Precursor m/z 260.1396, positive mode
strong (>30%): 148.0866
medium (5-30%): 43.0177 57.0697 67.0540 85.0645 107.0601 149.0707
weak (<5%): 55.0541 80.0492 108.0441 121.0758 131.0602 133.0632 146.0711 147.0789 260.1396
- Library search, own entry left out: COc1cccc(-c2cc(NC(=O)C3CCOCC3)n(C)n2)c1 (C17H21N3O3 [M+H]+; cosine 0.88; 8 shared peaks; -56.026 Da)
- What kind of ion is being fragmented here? [M+H]+
- Give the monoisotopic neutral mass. 259.1321
- Possible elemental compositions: C6H19ClFN7O (-0.2 ppm), C14H17N3O2 (+1.0 ppm), C9H18ClN7 (+4.3 ppm); 7 CHNOPSFCl formulas within 5 ppm
- Formula: C14H17N3O2
- Annotate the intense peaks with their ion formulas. 148.0866 C8H10N3+; 67.0540 C5H7+; 57.0697 C4H9+
- Assigned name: N-(3-methyl-1H-indazol-6-yl)oxane-4-carboxamide
- Propose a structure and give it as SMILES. Cc1[nH]nc2cc(NC(=O)C3CCOCC3)ccc12
- Instrument: Orbitrap ID-X
- Collision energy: NCE 45%
